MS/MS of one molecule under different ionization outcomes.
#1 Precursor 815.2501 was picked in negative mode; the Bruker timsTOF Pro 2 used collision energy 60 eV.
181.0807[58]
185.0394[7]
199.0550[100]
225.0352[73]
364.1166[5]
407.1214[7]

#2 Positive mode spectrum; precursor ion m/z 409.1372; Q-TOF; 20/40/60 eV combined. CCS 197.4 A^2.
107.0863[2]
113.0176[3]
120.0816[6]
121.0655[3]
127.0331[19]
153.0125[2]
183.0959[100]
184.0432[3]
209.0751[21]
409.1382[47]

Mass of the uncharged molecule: 408.1287 from 815.2501 as [2M-H]-, 408.1299 from 409.1372 as [M+H]+.
- Molecular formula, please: C18H24N4O3S2
- MS2 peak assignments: from the [2M-H]- precursor, 199.0550 C8H11N2O2S-, 181.0807 C9H13N2S-
- SMILES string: CCC1CCc2nc(NC(=O)NCc3ccc(S(N)(=O)=O)cc3C)sc2C1
- Identify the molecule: 3-(6-ethyl-4,5,6,7-tetrahydro-1,3-benzothiazol-2-yl)-1-[(2-methyl-4-sulfamoylphenyl)methyl]urea
